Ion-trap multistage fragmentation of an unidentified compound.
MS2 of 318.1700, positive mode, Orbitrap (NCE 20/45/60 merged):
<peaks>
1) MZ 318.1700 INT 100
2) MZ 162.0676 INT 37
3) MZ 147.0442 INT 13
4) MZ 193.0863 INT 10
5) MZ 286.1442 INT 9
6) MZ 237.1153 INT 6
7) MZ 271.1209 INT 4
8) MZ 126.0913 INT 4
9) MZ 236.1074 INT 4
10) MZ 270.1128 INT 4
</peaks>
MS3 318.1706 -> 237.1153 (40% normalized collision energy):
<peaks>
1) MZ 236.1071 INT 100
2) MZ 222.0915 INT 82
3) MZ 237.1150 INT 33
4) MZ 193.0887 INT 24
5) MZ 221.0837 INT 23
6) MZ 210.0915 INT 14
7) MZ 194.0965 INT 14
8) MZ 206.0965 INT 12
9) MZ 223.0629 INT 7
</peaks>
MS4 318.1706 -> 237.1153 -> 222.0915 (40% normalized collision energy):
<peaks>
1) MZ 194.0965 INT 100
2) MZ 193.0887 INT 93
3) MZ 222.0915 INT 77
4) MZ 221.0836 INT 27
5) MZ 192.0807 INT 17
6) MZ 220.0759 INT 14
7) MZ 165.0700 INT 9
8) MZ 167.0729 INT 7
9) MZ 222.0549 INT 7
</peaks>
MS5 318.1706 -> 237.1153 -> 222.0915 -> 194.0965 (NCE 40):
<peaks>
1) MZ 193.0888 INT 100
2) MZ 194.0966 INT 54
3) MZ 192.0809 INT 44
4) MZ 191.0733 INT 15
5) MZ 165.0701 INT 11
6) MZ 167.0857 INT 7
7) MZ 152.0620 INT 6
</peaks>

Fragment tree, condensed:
C18H24NO4+ -(C2H9O3)-> C16H15NO+ -(CH3)-> C15H12NO+ -(CO)-> C14H12N+
{"adduct": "[M+H]+", "formula": "C18H23NO4", "class": "Quinolines and derivatives / Benzoquinolines", "smiles": "COc1cc2c(cc1OC)C1C(O)C(OC)C=C3CCN(C2)C31", "name": "Galanthine"}
